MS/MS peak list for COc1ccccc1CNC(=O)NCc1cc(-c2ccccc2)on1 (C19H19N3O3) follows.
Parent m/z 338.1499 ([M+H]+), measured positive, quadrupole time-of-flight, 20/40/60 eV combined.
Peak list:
big peaks: 91.0546 [C7H7+],121.0650 [C8H9O+]
mid-size peaks: 77.0389 [C6H5+],175.0863 [C10H11N2O+]
small peaks: 93.0704 [C7H9+]
